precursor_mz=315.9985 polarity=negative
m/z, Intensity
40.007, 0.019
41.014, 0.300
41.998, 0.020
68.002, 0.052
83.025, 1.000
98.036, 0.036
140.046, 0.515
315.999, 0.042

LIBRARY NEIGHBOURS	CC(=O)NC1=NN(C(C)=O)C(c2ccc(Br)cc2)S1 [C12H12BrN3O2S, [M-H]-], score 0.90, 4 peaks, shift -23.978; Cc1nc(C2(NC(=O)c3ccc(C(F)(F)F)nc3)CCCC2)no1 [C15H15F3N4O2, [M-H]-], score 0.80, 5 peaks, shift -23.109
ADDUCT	[M-H]-
FORMULA	C11H12ClN3O2S2
RDBE	7
SMILES	CC(=O)NC1=NN(C(C)=O)C(C)(c2ccc(Cl)s2)S1
INSTRUMENT	Orbitrap ID-X, MSn scans merged into one pseudo-MS2
COLLISION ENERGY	NCE 20/30/40/60 merged
